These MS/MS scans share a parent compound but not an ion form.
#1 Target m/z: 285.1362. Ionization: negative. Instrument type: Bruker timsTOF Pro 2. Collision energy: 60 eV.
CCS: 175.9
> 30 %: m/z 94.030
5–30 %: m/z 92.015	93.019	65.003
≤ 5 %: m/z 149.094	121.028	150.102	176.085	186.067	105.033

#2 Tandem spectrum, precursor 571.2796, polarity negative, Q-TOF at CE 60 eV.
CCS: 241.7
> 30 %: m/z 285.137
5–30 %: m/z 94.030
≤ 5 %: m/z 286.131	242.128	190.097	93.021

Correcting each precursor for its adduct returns 286.1435 from 285.1362 as [M-H]-; 286.1434 from 571.2796 as [2M-H]-.
Formula	C15H18N4O2
Fragments	from the [2M-H]- precursor, 285.137 C15H17N4O2-; 94.030 C5H4NO-
Smiles	Cn1nc(C2CCCC2)cc1NC(=O)c1cncc(O)c1
Name	N-(3-cyclopentyl-1-methyl-1H-pyrazol-5-yl)-5-hydroxypyridine-3-carboxamide
